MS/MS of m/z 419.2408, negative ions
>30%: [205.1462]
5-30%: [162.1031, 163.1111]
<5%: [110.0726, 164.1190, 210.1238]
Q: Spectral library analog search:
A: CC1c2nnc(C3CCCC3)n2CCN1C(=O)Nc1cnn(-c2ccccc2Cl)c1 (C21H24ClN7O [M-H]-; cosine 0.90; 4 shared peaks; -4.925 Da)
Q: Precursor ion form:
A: [M+HCOO]-
Q: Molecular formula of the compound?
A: C19H30N6O2
Q: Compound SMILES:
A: C1CCN(CCCNC(=O)N2CCn3c(C4CCCC4)nnc3C2C)C1=O
Q: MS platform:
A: Bruker timsTOF Pro 2
Q: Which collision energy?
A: 40 eV
Q: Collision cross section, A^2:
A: 209.2
